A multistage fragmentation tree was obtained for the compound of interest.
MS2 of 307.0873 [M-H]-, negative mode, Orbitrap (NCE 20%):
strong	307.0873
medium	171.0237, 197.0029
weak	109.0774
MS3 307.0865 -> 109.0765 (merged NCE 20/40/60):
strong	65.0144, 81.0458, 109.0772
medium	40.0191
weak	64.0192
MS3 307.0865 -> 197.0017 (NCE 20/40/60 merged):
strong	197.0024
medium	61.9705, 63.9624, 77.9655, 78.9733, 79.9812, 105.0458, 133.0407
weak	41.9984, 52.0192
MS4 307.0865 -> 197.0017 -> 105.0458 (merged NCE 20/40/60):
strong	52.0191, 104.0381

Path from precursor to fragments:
C13H15N4O3S- -(C7H6N2O3S)-> C6H9N2-
C13H15N4O3S- -(C6H10N2)-> C7H5N2O3S- -(CO3S)-> C6H5N2-
Formula: C13H16N4O3S
Smiles: CCn1ncc(C(=O)Nc2ccc(S(N)(=O)=O)cc2)c1C
